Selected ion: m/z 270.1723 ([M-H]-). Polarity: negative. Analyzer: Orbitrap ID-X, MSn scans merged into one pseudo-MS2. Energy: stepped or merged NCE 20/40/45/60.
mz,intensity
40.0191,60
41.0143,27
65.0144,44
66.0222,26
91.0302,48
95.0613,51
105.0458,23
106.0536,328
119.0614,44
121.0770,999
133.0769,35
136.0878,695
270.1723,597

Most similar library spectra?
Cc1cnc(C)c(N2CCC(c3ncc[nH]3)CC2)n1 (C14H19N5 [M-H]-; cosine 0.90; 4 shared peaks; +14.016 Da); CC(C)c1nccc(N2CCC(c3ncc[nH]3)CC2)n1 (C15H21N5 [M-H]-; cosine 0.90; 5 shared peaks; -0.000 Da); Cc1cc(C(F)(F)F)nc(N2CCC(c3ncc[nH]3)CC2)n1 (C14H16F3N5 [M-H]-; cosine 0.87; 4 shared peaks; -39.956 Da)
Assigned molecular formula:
C15H21N5
Product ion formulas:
136.0878 C7H10N3-, 121.0770 C7H9N2-, 119.0614 C7H7N2-, 106.0536 C6H6N2-, 95.0613 C5H7N2-, 91.0302 C5H3N2-, 65.0144 C3HN2-, 40.0191 C2H2N-
Functional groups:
piperidine; imidazole; pyrimidine
Molecular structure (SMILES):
c1(C)nc(CC)cc(N2CCC(c3ncc[nH]3)CC2)n1
